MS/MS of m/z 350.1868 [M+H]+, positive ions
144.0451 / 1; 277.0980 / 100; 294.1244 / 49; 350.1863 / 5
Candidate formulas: C13H25ClFN7O (+0.6 ppm), C16H26F3N3S (-1.2 ppm), C21H23N3O2 (+1.4 ppm), C11H24FN9OS (-3.8 ppm), C17H29ClFNO3 (-7.1 ppm); 39 CHNOPSFCl formulas within 10 ppm
Chemical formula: C21H23N3O2
What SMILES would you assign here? CC(C)(C)NC(=O)c1cccc(CNC(=O)c2ccc3[nH]ccc3c2)c1
Instrument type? Bruker timsTOF Pro 2
Which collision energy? 20 eV
CCS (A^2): 194.5
